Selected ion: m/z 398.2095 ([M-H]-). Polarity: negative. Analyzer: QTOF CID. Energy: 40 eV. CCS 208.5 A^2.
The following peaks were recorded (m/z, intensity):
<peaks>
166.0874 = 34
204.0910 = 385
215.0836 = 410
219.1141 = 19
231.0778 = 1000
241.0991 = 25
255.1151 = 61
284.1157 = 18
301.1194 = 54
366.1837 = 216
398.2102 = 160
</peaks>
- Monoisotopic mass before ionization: 399.2158
- formula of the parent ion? C22H28N3O4-
- Write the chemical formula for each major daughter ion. 366.1837 C21H24N3O3-; 301.1194 C16H17N2O4-; 255.1151 C15H15N2O2-; 231.0778 C12H11N2O3-; 215.0836 C12H11N2O2-; 204.0910 C11H12N2O2-; 166.0874 C9H12NO2-
- Calculated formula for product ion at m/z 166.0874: C9H12NO2-
- Determine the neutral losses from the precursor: CH4O (methanol) to 366.1837
- Composition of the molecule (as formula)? C22H29N3O4
- Anyone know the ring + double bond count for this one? 10
- Substructure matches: amide, lactam, methoxy, benzene ring, pyrrolidine
- Which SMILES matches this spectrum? COc1ccc(C(=O)N2CCCC2)cc1NC(=O)C1CC(=O)N(C2CCCC2)C1
